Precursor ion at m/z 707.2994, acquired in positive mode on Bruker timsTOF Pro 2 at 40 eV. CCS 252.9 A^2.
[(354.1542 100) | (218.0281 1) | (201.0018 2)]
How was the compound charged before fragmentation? [2M+H]+. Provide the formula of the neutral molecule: C18H24FNO3S. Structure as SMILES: CS(=O)(=O)c1ccc(F)c(C(=O)N2CCCC2C2CCCCC2)c1. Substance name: 2-cyclohexyl-1-(2-fluoro-5-methanesulfonylbenzoyl)pyrrolidine.
